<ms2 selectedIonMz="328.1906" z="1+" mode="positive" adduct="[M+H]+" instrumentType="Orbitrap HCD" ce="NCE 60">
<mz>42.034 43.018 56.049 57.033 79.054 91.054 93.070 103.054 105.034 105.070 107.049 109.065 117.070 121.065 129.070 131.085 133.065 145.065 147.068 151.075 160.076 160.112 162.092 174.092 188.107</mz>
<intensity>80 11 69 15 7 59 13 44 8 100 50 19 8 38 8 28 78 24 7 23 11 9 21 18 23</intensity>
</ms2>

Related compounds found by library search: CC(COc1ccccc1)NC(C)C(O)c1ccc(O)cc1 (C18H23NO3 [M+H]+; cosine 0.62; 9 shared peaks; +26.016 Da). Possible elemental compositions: C20H25NO3 (-0.4 ppm), C14H26N5O2P (+2.8 ppm), C13H31ClN3O2P (-2.8 ppm), C14H31Cl2N3O (-3.3 ppm), C17H26FNO4 (-3.9 ppm); 15 CHNOPSFCl formulas within 5 ppm. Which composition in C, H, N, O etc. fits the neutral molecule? C20H25NO3. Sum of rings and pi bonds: 9. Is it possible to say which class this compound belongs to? Phenylpiperidines. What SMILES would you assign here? CC(C(O)c1ccc(O)cc1)N1CCC(O)(c2ccccc2)CC1. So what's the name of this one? Traxoprodil.
